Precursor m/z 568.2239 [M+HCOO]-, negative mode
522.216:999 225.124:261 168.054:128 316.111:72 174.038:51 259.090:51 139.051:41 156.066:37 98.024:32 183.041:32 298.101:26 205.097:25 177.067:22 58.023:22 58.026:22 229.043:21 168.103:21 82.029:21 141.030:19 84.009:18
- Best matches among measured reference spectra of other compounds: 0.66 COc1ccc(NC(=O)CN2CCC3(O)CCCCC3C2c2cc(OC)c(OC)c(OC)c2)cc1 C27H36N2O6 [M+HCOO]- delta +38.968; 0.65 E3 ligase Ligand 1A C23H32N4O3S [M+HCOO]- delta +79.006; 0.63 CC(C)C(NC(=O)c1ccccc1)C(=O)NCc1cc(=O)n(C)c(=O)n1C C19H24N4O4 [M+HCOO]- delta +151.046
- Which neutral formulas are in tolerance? C27H33N5O4S (+0.7 ppm), C27H31ClFN7O (-1.1 ppm), C30H30ClN7 (+1.1 ppm), C25H38N3O5PS (-2.4 ppm); 151 CHNOPSFCl formulas within 5 ppm
- So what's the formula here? C27H33N5O4S
- Precursor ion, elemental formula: C28H34N5O6S-
- Assign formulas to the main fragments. 522.216 C27H32N5O4S-; 316.111 C16H18N3O2S-; 259.090 C14H15N2OS-; 225.124 C11H17N2O3-; 174.038 C10H8NS-
- Detected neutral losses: CH2O2 (formic acid from the adduct) to 522.216
- Predicted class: Organic acids and derivatives > Carboxylic acids and derivatives > Amino acids, peptides, and analogues
- Moieties: amide; alcohol; nitrile; benzene ring; pyrrolidine; thiazole
- Suggested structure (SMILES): Cc1ncsc1-c1ccc(CNC(=O)C2CC(O)CN2C(=O)C(NC(=O)C2(C#N)CC2)C(C)(C)C)cc1
- Instrument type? Orbitrap ID-X
- CE: NCE 15/20/60 merged
